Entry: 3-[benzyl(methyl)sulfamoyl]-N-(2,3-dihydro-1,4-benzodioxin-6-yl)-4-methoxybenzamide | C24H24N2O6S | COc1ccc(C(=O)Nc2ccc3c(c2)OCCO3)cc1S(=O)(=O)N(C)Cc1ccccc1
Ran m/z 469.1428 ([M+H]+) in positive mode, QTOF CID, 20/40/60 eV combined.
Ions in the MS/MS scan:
77.0386:7 91.0543:99 105.0336:6 107.0493:4 121.0653:3 133.0288:4 135.0446:8 151.0395:13 190.0504:4 199.0072:14 228.0331:59 230.0303:4 283.0836:3 318.0792:16 378.0872:5 469.1437:100
